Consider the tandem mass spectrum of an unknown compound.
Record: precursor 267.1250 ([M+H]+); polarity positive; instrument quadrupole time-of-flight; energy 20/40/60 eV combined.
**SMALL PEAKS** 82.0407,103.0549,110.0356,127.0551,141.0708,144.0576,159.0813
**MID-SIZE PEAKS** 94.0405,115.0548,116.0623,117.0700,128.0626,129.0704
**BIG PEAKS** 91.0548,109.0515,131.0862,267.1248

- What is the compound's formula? C15H14N4O
- Elucidated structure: c1ccc(C2CC2Cc2nc(-c3ncc[nH]3)no2)cc1
